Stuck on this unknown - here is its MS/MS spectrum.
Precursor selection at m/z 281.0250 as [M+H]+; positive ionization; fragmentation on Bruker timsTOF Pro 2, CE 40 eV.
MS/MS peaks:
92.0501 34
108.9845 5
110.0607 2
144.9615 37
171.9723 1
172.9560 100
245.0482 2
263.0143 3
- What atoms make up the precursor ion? C13H11Cl2N2O+
- Which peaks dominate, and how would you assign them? 172.9560 C7H3Cl2O+, 144.9615 C6H3Cl2+, 108.9845 C6H2Cl+, 92.0501 C6H6N+
- Peak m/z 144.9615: C6H3Cl2+
- What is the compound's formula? C13H10Cl2N2O
- Resolved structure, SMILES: Cc1ccnc(NC(=O)c2cc(Cl)ccc2Cl)c1
- Compound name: 2,5-dichloro-N-(4-methylpyridin-2-yl)benzamide
